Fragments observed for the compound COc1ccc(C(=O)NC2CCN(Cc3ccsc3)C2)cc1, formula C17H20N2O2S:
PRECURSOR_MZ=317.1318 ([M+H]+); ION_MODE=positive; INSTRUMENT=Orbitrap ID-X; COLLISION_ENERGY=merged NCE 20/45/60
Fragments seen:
m/z (Th),height
97.0103,100
317.1319,97
135.0437,71
166.0685,5
219.1130,3
125.0593,3
95.0488,3
113.0708,2
152.0704,2
